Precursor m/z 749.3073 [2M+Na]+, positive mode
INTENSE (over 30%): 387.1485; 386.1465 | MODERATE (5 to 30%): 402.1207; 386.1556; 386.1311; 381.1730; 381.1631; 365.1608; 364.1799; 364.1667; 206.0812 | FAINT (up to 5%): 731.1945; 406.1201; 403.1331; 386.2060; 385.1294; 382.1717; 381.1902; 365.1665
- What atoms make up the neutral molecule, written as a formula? C21H21N3O3
- Composition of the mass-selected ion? C42H42N6NaO6+
- Structural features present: amide; benzene ring; pyrimidine
- Please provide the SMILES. CC(C)N(Cc1nc2ccccc2c(=O)[nH]1)C(=O)c1ccc2c(c1)COC2
- Instrument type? Bruker timsTOF Pro 2
- Energy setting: 20 eV
- Collision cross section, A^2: 271.4
